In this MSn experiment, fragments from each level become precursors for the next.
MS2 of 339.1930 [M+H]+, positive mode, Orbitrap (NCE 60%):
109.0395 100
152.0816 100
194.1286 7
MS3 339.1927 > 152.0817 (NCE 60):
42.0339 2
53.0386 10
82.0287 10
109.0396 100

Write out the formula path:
C18H23N6O+ -(C11H13N3)-> C7H10N3O+
formula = C18H22N6O
smiles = Cc1c(C(=O)NCCn2cc(-c3ccccc3)nn2)cnn1C(C)C
